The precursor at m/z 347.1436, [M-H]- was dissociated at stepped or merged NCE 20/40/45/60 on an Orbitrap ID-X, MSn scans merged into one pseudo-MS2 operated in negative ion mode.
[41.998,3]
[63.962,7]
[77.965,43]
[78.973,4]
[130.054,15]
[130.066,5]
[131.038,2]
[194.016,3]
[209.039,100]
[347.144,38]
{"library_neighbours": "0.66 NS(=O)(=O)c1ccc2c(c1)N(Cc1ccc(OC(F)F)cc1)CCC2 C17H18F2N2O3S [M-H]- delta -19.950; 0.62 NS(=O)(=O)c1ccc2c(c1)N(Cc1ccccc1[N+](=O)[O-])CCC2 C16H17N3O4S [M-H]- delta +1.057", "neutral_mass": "348.1508", "formula": "C18H24N2O3S", "rdbe": "8", "smiles": "c12ccccc1c(S(=O)(=O)NC(=O)CCCC1CCCC1)cn2C"}
